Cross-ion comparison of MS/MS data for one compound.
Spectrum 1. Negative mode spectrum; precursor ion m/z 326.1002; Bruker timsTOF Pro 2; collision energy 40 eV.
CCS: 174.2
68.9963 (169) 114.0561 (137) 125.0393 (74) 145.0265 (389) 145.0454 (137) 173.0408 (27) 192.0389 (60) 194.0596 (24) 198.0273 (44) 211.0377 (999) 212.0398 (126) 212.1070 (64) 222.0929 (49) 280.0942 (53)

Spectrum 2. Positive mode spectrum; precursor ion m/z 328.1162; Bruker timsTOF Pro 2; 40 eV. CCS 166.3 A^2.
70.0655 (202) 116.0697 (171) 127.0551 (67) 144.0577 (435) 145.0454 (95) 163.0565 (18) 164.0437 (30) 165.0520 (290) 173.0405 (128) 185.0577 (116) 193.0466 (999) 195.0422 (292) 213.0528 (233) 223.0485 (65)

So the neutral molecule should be 327.1075 from 326.1002 as [M-H]-, 327.1089 from 328.1162 as [M+H]+.
Determine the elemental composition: C16H16F3NO3. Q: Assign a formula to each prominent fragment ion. from the [M+H]+ precursor, 213.0528 C11H8F3O+; 195.0422 C11H6F3+; 185.0577 C10H8F3+; 116.0697 C5H10NO2+; 70.0655 C4H8N+. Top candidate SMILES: O=C(O)C1CCCN1C(=O)C1CC1c1ccccc1C(F)(F)F. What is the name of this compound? 1-{2-[2-(trifluoromethyl)phenyl]cyclopropanecarbonyl}pyrrolidine-2-carboxylic acid.
